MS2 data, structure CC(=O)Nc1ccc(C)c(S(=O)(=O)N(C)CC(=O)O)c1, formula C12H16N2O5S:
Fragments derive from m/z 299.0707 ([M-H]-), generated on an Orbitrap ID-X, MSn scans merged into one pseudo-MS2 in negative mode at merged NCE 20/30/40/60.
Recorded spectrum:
41.003 68
41.998 184
58.030 292
63.962 45
64.970 68
93.997 99
106.066 999
122.061 47
132.046 20
135.093 50
148.077 960
199.055 179
212.039 422
241.065 148
299.070 157
